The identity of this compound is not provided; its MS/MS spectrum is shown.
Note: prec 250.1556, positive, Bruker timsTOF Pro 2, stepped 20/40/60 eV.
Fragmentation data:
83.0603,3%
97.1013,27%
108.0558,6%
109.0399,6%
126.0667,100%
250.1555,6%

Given [M+H]+, one obtains M = 250.1556 - 1.0073 = 249.1483 Da.
Note: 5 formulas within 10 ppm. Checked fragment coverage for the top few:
C13H19N3O2 +2.4 ppm, 100%
C11H24NO3P -4.2 ppm, 98%
C12H24ClNO2 -4.9 ppm, 28%
Note: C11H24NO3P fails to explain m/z 83.0603, but C13H19N3O2 accounts for it as C4H7N2+.
Formula C13H19N3O2 matches the most product ion signal (+2.4 ppm, 6 rings plus double bonds).
Here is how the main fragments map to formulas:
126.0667 C5H8N3O+, loss of C8H12O
109.0399 C5H5N2O+, loss of C8H15NO
108.0558 C5H6N3+, loss of C8H14O2
97.1013 C7H13+, loss of C6H7N3O2
The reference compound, C1CCCC(C(=O)Nc2cc(C)[nH]c(=O)n2)CC1, has the formula C13H19N3O2.
